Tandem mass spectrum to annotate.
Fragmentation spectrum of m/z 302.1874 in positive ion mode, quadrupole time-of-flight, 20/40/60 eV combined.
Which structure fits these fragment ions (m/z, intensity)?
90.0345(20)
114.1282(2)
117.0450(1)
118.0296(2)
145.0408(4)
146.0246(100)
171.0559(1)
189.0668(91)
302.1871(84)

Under [M+H]+, neutral M equals 302.1874 - 1.0073 = 301.1801 Da.
Candidates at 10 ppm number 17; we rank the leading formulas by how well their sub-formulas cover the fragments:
C17H23N3O2 +3.6 ppm, 100%
C10H23N9S +1.4 ppm, 96%
C10H20FN9O +8.8 ppm, 96%
Best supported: C17H23N3O2, mass error +3.6 ppm, RDBE 8.
Consistent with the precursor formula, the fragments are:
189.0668 C10H9N2O2+, loss of C7H15N
145.0408 C8H5N2O+, loss of C9H19NO
Here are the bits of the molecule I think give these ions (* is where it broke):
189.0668 *c1nc2ccccc2c(=O)n1CCO
145.0408 *c1nc2ccccc2c(=O)n1*
So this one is 3-(2-hydroxyethyl)-2-(3-methylazepan-1-yl)-3,4-dihydroquinazolin-4-one, C17H23N3O2, with SMILES CC1CCCCN(c2nc3ccccc3c(=O)n2CCO)C1.
